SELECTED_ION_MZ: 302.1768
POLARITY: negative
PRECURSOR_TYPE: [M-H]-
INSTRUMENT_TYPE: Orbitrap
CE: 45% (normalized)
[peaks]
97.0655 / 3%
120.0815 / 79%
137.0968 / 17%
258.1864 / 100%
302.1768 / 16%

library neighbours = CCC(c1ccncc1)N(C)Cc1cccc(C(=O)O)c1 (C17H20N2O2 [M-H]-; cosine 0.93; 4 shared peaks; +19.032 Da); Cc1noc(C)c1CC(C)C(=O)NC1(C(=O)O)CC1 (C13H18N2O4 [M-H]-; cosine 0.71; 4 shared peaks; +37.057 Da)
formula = C18H25NO3
fragments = 258.1864 C17H24NO-, 137.0968 C9H13O-, 120.0815 C8H10N-, 97.0655 C6H9O-
smiles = Cc1ccc(NC(=O)C2CCC(C)(C(=O)O)C2(C)C)cc1C
